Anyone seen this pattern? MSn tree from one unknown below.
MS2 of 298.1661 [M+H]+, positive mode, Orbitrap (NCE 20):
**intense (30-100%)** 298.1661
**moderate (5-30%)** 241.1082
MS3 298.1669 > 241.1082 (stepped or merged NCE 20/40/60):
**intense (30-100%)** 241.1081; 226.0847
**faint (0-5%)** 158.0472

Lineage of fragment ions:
C16H20N5O+ -(C3H7N)-> C13H13N4O+
1. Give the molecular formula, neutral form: C16H19N5O
2. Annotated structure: CN1CCN(c2cc3c(nn2)Oc2ccccc2N3C)CC1
3. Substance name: Pipofezine
